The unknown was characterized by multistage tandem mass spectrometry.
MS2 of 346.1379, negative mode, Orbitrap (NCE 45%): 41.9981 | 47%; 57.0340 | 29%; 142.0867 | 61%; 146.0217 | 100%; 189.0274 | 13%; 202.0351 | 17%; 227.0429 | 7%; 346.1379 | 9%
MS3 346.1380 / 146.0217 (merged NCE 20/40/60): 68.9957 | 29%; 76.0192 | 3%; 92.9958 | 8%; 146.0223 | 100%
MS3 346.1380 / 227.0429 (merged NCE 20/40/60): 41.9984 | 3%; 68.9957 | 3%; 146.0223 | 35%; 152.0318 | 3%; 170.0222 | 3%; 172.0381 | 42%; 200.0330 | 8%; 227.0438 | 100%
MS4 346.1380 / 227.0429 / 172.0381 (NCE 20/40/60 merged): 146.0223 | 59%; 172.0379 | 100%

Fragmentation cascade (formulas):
C15H19F3N3O3-, minus C9H16N2O3 gives C6H3F3N-
What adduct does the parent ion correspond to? [M-H]-. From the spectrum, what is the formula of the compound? C15H20F3N3O3. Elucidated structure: O=C(NCC1(CO)COCC(C)N1C)c1ccnc(C(F)(F)F)c1.
